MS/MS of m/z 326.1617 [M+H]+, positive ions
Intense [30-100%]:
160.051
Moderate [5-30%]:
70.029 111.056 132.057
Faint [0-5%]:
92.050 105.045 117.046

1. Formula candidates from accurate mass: C12H22F3N5S (-1.2 ppm), C17H19N5O2 (+1.7 ppm), C13H25ClFN3O3 (-7.5 ppm); 31 CHNOPSFCl formulas within 10 ppm
2. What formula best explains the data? C17H19N5O2
3. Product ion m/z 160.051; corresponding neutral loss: C9H14N2O
4. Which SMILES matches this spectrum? COc1cc(C(=O)Nc2nc3ccccc3n2C(C)(C)C)ncn1
5. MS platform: Bruker timsTOF Pro 2
6. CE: 60 eV
7. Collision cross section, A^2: 175.3
